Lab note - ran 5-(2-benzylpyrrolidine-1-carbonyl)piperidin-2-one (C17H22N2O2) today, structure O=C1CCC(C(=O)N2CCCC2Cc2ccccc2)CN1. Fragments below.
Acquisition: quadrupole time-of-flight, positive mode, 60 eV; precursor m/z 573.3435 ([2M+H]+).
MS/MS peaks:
Tall, above 30% of base peak: [162.1290 / 258.1513]
Medium, 5-30%: [91.0560 / 92.0586 / 114.0566 / 126.0561 / 138.0548 / 143.0829 / 216.1383 / 230.1532 / 270.1531]
